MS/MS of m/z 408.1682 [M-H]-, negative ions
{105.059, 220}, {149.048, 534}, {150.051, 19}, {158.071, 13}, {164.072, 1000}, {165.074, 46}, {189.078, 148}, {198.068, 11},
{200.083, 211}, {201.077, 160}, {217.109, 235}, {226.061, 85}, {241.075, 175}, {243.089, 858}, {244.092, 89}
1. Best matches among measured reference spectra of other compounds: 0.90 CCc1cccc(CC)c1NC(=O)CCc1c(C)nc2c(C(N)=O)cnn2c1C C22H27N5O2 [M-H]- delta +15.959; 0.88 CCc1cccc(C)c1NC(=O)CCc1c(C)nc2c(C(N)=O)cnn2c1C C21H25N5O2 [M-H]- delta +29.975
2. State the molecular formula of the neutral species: C21H23N5O4
3. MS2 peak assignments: 243.089 C12H11N4O2-; 241.075 C12H9N4O2-; 217.109 C11H13N4O-; 201.077 C10H9N4O-; 200.083 C11H10N3O-; 189.078 C9H9N4O-; 164.072 C9H10NO2-; 105.059 C7H7N-
4. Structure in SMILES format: Cc1nc2c(C(N)=O)cnn2c(C)c1CCC(=O)Nc1cc(C(=O)OC)ccc1C
5. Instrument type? Bruker timsTOF Pro 2
6. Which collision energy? 40 eV
7. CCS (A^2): 202.7
